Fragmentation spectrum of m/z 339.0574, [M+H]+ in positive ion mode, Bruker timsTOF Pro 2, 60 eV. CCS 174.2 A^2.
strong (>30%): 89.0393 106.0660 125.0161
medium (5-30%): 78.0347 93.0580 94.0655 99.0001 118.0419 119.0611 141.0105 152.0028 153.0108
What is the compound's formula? C15H15ClN2O3S
Compound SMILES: c12c(cc(Cl)cc1S(=O)(=O)NCCc1ccccn1)CCO2
